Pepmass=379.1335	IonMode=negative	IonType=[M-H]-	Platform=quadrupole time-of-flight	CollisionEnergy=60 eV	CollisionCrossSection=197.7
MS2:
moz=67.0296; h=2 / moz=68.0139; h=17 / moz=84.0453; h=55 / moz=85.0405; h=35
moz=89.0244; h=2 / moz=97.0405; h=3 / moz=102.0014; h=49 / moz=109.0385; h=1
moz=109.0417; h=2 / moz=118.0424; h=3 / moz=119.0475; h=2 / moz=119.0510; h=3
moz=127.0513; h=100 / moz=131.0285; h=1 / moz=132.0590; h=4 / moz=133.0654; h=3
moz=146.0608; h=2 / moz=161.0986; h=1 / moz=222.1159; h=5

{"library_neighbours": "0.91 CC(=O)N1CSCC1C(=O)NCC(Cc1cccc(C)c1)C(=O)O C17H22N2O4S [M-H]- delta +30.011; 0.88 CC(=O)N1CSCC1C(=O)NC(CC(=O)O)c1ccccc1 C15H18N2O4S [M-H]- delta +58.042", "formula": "C18H24N2O5S", "fragments": "127.0513 C5H7N2O2-; 102.0014 C3H4NOS-; 85.0405 C3H5N2O-; 84.0453 C4H6NO-; 68.0139 C3H2NO-", "smiles": "CCOc1ccc(CC(CNC(=O)C2CSCN2C(C)=O)C(=O)O)cc1"}
